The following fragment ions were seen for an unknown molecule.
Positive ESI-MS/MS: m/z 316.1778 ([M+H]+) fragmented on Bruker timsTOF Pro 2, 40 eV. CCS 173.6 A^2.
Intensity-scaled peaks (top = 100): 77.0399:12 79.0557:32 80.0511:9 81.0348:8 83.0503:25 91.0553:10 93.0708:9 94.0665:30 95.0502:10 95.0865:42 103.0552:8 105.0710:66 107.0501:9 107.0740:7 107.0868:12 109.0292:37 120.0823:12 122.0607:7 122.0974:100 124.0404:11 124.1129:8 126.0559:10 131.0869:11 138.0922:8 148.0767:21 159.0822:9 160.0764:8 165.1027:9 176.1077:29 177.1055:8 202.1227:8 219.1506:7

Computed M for [M+H]+: 316.1778 - 1.0073 = 315.1705
Even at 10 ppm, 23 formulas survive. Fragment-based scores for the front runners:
C13H22FN5O3 -0.5 ppm, 96%
C14H26N3O3P -2.1 ppm, 96%
C16H21N5O2 +3.2 ppm, 100%
C13H25N5O2S -7.5 ppm, 96%
The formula C16H21N5O2 best accounts for the observed fragments, at +3.2 ppm and RDBE 9.
Which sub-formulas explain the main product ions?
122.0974 C8H12N+, loss of C8H10N4O2
109.0292 C6H5O2+, loss of C10H17N5
105.0710 C8H9+, loss of C8H13N5O2
95.0865 C7H11+, loss of C9H11N5O2
79.0557 C6H7+, loss of C10H15N5O2
Observed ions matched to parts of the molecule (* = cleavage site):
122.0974 *C1CCC2(CC1)CC2N
109.0292 *Cc1ccc(C(*)=O)o1
105.0710 *C1CCC2(CC1)CC2*
Thus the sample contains N-{1-aminospiro[2.5]octan-6-yl}-5-[(1H-1,2,3-triazol-1-yl)methyl]furan-2-carboxamide (C16H21N5O2), drawn as NC1CC12CCC(NC(=O)c1ccc(Cn3ccnn3)o1)CC2.
Stereo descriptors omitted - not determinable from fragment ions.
